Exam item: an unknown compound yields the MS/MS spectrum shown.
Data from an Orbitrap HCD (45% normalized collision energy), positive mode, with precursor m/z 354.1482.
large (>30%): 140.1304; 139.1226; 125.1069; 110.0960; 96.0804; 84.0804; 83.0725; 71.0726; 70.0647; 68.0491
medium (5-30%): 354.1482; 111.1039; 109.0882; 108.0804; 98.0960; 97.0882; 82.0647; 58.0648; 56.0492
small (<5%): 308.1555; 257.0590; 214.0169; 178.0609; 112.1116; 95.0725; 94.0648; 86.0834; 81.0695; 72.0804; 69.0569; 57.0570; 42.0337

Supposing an [M+H]+ ion, M works out to 354.1482 - 1.0073 = 353.1409 Da.
formula_candidates=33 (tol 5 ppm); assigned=C16H23N3O4S; error=0.0 ppm; rdbe=7
Annotated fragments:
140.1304 C8H16N2+, loss of C8H8NO4S
125.1069 C7H13N2+, loss of C9H11NO4S
96.0804 C6H10N+, loss of C10H14N2O4S
84.0804 C5H10N+, loss of C11H14N2O4S; tetrahydropyridinium (piperidine type)
83.0725 C5H9N+, loss of C11H15N2O4S
Compound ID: N-{1-azabicyclo[2.2.2]octan-3-yl}-N,2,5-trimethyl-3-nitrobenzene-1-sulfonamide; molecular formula C16H23N3O4S; SMILES Cc1cc([N+](=O)[O-])c(C)c(S(=O)(=O)N(C)C2CN3CCC2CC3)c1
Heads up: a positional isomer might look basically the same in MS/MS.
